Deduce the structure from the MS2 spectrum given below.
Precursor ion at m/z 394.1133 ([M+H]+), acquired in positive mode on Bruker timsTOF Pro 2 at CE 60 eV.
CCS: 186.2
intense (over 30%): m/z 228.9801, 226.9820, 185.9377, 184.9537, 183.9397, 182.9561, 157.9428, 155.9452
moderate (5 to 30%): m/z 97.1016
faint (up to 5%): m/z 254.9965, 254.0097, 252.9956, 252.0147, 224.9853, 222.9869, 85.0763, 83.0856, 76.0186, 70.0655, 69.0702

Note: [M+H]+ assumed; M = 394.1133 - 1.0073 = 393.1060 Da.
Elemental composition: C18H24BrN3O2, +2.1 ppm, RDBE 8.
Fragment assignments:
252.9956 C10H10BrN2O+, loss of C8H15NO
226.9820 C8H8BrN2O+, loss of C10H17NO
183.9397 C6H3BrNO+, loss of C12H22N2O
182.9561 C6H4BrN2+, loss of C12H21NO2
155.9452 C5H3BrN+, loss of C13H22N2O2
97.1016 C7H13+, loss of C11H12BrN3O2
Substructures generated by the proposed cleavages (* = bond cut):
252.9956 *CCN(CC*)C(=O)c1ccc(Br)cn1
183.9397 *C(=O)c1ccc(Br)cn1
155.9452 *c1ccc(Br)cn1
97.1016 *CC1CCCCC1
The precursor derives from 1-[4-(5-bromopyridine-2-carbonyl)piperazin-1-yl]-2-cyclohexylethan-1-one (C18H24BrN3O2), SMILES O=C(CC1CCCCC1)N1CCN(C(=O)c2ccc(Br)cn2)CC1.
